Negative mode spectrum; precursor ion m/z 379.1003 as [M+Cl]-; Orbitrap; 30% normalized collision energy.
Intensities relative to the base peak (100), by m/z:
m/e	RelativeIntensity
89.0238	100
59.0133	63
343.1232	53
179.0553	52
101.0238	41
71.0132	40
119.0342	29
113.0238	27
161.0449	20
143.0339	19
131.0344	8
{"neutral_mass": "344.1319", "precursor_ion": "C12H24ClO11-", "fragments": "343.1232 C12H23O11-, 179.0553 C6H11O6-, 119.0342 C4H7O4-, 113.0238 C5H5O3-, 101.0238 C4H5O3-, 89.0238 C3H5O3-, 71.0132 C3H3O2-, 59.0133 C2H3O2-", "neutral_losses": "ClH (hydrogen chloride) to 343.1232", "formula": "C12H24O11", "np_class": "Carbohydrates / Saccharides / Disaccharides", "smiles": "OCC(O)C(O)C(OC1OC(CO)C(O)C(O)C1O)C(O)CO", "reported_from": "Helianthus annuus"}
